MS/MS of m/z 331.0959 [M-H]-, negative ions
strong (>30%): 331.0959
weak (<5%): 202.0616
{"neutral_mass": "332.1040", "candidate_formulas": "C12H22ClFO7 (-1.9 ppm), C16H17ClN4O2 (-2.5 ppm), C9H22ClFN6S2 (+3.6 ppm); 43 CHNOPSFCl formulas within 5 ppm", "formula": "C16H17ClN4O2", "smiles": "c1c(Cl)cn(C)c1CN(C)C(=O)c1ccc2[nH]c(=O)n(C)c2c1", "instrument": "Orbitrap ID-X", "collision_energy": "20% (normalized)"}
